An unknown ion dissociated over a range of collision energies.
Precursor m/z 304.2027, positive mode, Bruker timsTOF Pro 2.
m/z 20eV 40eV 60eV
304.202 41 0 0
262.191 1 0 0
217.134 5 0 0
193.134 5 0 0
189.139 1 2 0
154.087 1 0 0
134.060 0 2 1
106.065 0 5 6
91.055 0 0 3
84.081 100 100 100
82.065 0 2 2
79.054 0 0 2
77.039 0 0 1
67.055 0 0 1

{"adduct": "[M+H]+", "fragments": "84.081 C5H10N+", "formula": "C17H25N3O2", "smiles": "C1(C(=O)Nc2cccc(CN(CC)C(C)=O)c2)CCCCN1", "name": "(2S)-N-{3-[(N-ethylacetamido)methyl]phenyl}piperidine-2-carboxamide"}
